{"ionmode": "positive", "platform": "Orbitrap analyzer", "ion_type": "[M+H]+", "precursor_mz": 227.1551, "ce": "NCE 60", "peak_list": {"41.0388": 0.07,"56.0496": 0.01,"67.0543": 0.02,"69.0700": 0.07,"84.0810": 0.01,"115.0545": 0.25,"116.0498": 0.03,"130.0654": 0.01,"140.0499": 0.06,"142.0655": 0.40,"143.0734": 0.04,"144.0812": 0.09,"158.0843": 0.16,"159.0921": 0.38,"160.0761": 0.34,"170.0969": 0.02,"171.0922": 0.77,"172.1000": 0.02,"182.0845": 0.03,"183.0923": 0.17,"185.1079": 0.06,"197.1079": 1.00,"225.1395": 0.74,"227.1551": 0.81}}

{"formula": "C15H18N2", "class": "Quinolines and derivatives / Aminoquinolines and derivatives", "groups": "aniline nitrogen, benzene ring, pyridine, piperidine", "smiles": "Cc1cc(N2CCCCC2)nc2ccccc12"}
